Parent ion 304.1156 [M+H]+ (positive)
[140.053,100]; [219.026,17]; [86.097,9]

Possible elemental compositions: C12H13N7O3 (+1.1 ppm), C8H18FN3O8 (+1.8 ppm), C12H21N3O2S2 (+2.7 ppm), C11H17F4NO4 (-3.5 ppm), C11H18ClN5O3 (-4.9 ppm); 39 CHNOPSFCl formulas within 10 ppm. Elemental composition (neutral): C12H21N3O2S2. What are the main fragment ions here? 219.026 C7H11N2O2S2+, 140.053 C7H10NS+, 86.097 C5H12N+. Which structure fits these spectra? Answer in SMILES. Cc1csc(C(C)(C)NS(=O)(=O)N2CCCC2C)n1. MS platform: Bruker timsTOF Pro 2. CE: 20 eV. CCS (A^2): 165.8.
